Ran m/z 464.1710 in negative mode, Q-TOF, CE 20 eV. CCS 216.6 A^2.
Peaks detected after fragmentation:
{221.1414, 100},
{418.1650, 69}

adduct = [M+HCOO]-
neutral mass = 419.1724
formula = C20H26ClN5O3
smiles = CCOc1cc(NC2CCN(C(=O)NCc3ccc(Cl)cc3OC)CC2)ncn1
